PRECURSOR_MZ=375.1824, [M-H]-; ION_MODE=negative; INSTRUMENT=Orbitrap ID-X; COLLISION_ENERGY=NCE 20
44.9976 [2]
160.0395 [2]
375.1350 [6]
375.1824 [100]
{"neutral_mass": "376.1899", "formula": "C22H24N4O2", "smiles": "CC(=O)c1cccc(NC(=O)Cn2cc(-c3ccc(C)cc3)c(N(C)C)n2)c1"}
